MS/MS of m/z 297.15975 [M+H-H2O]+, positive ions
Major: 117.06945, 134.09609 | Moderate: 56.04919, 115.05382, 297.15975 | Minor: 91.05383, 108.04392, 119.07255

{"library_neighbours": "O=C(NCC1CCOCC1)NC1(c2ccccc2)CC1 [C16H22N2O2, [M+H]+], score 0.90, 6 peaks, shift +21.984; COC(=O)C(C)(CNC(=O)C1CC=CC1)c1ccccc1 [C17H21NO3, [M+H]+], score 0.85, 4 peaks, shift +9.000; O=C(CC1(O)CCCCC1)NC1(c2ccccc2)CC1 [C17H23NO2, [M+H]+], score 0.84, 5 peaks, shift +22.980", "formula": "C18H22N2O3", "smiles": "C(C)Oc1ccc(NC(=O)NCC(C)(O)c2ccccc2)cc1", "name": "1-(4-ethoxyphenyl)-3-(2-hydroxy-2-phenylpropyl)urea", "instrument": "Orbitrap ID-X", "collision_energy": "stepped or merged NCE 20/30/60"}
